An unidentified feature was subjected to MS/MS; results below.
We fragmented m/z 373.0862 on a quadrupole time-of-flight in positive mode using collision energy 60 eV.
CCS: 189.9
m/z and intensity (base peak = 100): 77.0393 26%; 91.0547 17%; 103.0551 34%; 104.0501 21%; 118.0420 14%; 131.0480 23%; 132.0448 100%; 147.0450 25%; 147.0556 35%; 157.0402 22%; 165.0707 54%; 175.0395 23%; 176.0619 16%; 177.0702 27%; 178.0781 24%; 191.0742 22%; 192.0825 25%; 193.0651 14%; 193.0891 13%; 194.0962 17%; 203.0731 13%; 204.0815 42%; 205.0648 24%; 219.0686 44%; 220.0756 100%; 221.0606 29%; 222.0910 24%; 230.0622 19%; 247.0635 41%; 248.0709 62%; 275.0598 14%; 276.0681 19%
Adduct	[M+H]+
Neutral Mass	372.0780
Precursor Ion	C18H17N2O5S+
Fragments	248.0709 C16H10NO2+, 220.0756 C15H10NO+, 132.0448 C8H6NO+
Diagnostic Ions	77.0393 = phenyl
Formula	C18H16N2O5S
Rdbe	12
Groups	amide; benzene ring; furan
Smiles	CS(=O)(=O)Cc1c(C(=O)Nc2cccc(C(N)=O)c2)oc2ccccc12
